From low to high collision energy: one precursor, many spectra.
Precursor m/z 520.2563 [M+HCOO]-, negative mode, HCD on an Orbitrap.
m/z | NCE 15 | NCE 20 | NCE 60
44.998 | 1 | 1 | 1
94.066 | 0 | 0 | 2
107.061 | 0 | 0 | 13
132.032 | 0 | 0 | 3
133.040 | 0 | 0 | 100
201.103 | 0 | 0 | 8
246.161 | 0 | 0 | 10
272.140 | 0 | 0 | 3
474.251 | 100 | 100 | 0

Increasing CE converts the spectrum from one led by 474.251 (C27H32N5O3-) to one led by 133.040 (C7H5N2O-).
Q: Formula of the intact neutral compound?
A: C27H33N5O3
Q: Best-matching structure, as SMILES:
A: O=C(CN1CCCCCC1)Nc1cccc(NC(=O)C2CCN(c3nc4ccccc4o3)CC2)c1
